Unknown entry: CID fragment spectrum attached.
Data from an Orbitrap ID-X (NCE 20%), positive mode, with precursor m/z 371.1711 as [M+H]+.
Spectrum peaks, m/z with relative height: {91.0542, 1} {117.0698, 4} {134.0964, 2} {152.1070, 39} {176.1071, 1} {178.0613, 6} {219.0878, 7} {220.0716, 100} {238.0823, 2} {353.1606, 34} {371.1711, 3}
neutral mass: 370.1641
formula: C19H22N4O4
smiles: Cc1[nH]c2cc(=O)[nH]n2c(=O)c1CCC(=O)NC(CO)Cc1ccccc1
